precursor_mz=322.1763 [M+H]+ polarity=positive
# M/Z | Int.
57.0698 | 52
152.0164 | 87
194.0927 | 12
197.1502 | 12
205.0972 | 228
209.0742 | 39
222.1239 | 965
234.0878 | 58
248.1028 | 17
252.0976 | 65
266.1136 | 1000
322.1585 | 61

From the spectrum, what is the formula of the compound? C16H23N3O4. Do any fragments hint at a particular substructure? 57.0698 = butyl cation. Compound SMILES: N(C(=O)OC(C)(C)C)C1CCN(c2ccc(C(=O)OC)cn2)C1. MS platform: Orbitrap ID-X. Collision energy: 30% (normalized).
